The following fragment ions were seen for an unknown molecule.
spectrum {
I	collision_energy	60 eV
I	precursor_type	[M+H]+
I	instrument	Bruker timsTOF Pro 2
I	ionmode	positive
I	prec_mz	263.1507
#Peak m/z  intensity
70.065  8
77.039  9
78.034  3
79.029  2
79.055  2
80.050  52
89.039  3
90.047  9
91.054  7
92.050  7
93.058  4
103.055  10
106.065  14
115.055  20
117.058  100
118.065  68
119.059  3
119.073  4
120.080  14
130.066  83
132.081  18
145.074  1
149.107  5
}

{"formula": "C13H18N4O2", "smiles": "CC(NC(N)=O)C(=O)N1CCCC1c1cccnc1"}
